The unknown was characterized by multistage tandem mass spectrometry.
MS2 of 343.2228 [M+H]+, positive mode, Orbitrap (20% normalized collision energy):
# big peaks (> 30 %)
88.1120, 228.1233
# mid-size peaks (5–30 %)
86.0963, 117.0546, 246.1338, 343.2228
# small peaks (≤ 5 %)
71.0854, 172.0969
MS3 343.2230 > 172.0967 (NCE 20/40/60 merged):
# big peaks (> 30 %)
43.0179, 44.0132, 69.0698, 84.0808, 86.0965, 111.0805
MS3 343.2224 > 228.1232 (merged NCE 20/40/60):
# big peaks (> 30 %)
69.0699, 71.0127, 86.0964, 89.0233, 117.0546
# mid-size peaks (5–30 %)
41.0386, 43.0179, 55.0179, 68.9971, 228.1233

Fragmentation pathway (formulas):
C17H31N2O5+ -(C9H17NO2)-> C8H14NO3+
C17H31N2O5+ -(C6H13NO)-> C11H18NO4+
- Give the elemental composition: C17H30N2O5
- Compound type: Organoheterocyclic compounds > Epoxides > Oxirane carboxylic acids and derivatives
- Proposed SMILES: CCOC(=O)C1OC1C(=O)NC(CC(C)C)C(=O)NCCC(C)C
- Molecule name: Aloxistatin
